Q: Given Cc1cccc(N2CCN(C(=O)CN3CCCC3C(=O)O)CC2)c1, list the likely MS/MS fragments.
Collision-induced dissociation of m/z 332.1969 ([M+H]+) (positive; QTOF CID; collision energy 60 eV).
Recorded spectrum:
100.076 (1000)[C5H10NO+] 70.065 (698)[C4H8N+] 128.071 (228)[C6H10NO2+] 84.081 (173)[C5H10N+] 82.065 (166)[C5H8N+] 134.097 (71)[C9H12N+] 83.073 (47)[C5H9N+] 110.060 (31)[C6H8NO+] 119.072 (30) 118.065 (24)[C8H8N+] 91.054 (21)[C7H7+]
CCS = 186.5
